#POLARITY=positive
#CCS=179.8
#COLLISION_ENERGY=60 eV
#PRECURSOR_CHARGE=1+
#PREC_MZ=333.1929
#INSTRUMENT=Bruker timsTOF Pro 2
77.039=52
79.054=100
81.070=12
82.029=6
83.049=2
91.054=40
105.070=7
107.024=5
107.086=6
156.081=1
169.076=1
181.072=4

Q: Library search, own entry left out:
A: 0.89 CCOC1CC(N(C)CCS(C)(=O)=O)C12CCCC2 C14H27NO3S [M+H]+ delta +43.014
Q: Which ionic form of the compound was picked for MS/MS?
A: [M+H]+
Q: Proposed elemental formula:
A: C17H24N4O3
Q: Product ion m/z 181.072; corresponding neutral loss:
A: C10H16O
Q: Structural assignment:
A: CCOC1CC(Nc2c(C#N)c(=O)n(C)c(=O)n2C)C12CCCC2
